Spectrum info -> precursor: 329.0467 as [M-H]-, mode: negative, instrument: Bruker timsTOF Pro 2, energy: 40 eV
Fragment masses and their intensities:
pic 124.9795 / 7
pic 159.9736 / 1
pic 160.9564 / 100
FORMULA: C14H16Cl2N2O3
FRAGMENTS: 160.9564 C6H3Cl2O-, 124.9795 C6H2ClO-
SMILES: C1(CNC(=O)COc2ccc(Cl)cc2Cl)CCCC(=O)N1
NAME: 2-(2,4-dichlorophenoxy)-N-{[(2R)-6-oxopiperidin-2-yl]methyl}acetamide
